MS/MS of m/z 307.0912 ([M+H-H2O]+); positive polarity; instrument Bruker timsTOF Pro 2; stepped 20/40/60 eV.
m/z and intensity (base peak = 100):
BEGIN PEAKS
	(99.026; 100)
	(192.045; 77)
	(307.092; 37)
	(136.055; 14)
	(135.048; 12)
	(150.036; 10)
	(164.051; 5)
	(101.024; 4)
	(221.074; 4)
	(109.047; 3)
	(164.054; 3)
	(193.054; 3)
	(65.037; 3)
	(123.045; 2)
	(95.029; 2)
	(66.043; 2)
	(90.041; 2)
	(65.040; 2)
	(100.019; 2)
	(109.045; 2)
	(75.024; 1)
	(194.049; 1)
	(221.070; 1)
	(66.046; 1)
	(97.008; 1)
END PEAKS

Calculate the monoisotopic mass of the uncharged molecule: 324.0944
Which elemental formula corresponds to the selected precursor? C15H16FN2O2S+
Fragmentation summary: 221.074 C11H13N2OS+; 192.045 C10H7FNO2+; 164.051 C9H7FNO+; 150.036 C8H5FNO+; 136.055 C8H7FN+; 99.026 C5H7S+
Give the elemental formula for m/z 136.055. C8H7FN+
Interpret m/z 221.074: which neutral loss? C4H3FO
Formula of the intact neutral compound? C15H17FN2O3S
Equivalents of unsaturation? 8
Functional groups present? amide, lactam, alcohol, thioether, benzene ring, aryl fluoride
Annotated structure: O=C1CCc2cc(C(=O)NCC3(O)CCSC3)c(F)cc2N1
